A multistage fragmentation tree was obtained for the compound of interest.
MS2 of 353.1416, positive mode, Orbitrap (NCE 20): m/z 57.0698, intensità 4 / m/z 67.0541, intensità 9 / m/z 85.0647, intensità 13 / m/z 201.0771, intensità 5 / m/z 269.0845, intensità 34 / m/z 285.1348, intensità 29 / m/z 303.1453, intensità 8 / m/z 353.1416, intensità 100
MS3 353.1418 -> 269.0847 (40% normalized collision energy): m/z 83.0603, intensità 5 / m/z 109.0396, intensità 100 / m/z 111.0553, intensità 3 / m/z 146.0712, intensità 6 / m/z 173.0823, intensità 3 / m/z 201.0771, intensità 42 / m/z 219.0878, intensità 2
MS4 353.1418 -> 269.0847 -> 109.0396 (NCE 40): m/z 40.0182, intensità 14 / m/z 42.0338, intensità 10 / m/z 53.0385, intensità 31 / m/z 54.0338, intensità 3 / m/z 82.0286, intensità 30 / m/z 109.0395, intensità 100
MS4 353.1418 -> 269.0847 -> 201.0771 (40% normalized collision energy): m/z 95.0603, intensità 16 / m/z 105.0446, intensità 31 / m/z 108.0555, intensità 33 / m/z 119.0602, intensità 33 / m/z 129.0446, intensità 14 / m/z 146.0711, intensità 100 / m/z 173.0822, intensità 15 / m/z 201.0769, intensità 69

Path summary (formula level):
C16H19F2N4O3+ -(C5H8O)-> C11H11F2N4O2+ -(C6H6F2N2O)-> C5H5N2O+
C16H19F2N4O3+ -(C5H8O)-> C11H11F2N4O2+ -(CH2F2O)-> C10H9N4O+
{"adduct": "[M+H]+", "formula": "C16H18F2N4O3", "smiles": "Cc1c(C(=O)Nc2ccc(OC(F)F)nc2)cnn1C1CCOCC1", "name": "N-[6-(difluoromethoxy)pyridin-3-yl]-5-methyl-1-(oxan-4-yl)-1H-pyrazole-4-carboxamide"}
